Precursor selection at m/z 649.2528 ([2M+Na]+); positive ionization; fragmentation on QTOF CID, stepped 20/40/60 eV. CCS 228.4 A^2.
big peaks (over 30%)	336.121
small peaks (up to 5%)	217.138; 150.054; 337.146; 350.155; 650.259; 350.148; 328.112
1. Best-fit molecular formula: C18H19NO4
2. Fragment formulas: 336.121 C18H19NNaO4+, 150.054 C8H8NO2+
3. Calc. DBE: 10
4. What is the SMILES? O=C(O)CC1COCCN1C(=O)Cc1ccc2ccccc2c1
